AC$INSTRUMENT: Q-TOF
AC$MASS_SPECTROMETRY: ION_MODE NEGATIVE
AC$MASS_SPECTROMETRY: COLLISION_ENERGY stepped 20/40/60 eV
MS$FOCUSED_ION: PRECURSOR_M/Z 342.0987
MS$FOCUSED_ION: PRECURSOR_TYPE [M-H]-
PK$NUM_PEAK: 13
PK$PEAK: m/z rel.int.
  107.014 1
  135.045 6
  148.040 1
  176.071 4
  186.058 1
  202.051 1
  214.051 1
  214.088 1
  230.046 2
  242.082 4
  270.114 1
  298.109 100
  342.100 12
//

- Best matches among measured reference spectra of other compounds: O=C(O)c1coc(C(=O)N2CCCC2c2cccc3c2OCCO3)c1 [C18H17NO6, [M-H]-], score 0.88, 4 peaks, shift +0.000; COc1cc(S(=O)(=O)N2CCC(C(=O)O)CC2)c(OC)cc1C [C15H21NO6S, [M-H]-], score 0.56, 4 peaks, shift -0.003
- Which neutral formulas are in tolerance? C11H17N7O4S (-0.9 ppm), C18H17NO6 (+1.1 ppm), C12H18F4N3O2P (-3.8 ppm), C11H20ClF2N5OS (+4.3 ppm), C13H21Cl2F2N3O (+8.8 ppm); 72 CHNOPSFCl formulas within 10 ppm
- Formula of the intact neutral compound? C18H17NO6
- Write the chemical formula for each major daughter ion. 298.109 C17H16NO4-, 242.082 C14H12NO3-, 176.071 C10H10NO2-, 135.045 C8H7O2-
- Neutral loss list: CO2 (carbon dioxide) to 298.109
- What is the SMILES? O=C(O)c1coc(C(=O)N2CCCC2c2ccc3c(c2)OCCO3)c1
